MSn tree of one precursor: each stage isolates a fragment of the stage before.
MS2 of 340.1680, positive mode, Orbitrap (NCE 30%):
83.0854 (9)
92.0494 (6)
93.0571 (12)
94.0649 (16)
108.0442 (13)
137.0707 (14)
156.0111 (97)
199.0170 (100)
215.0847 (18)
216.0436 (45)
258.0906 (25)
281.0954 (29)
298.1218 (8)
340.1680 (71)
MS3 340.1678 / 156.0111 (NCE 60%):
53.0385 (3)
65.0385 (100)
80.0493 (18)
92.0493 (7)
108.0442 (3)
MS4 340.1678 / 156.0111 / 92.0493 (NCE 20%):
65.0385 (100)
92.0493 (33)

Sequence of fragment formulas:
C16H26N3O3S+, minus C10H20N2O gives C6H6NO2S+, minus O2S gives C6H6N+
Question: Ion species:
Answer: [M+H]+
Question: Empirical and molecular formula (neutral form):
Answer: C16H25N3O3S
Question: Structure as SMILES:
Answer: CC(C)NS(=O)(=O)c1ccc(NC(=O)NC2CCCCC2)cc1
